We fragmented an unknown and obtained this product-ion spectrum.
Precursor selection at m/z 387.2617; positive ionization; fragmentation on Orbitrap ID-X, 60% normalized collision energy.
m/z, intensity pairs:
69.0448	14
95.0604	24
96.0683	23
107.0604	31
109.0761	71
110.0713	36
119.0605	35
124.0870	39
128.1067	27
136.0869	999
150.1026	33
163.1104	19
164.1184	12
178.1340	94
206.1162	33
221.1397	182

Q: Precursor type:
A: [M+H]+
Q: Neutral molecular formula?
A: C19H30N8O
Q: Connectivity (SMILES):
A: Cc1cc(N2CCCC(NC(=O)N(C)Cc3cnc(N(C)C)nc3)C2)n(C)n1
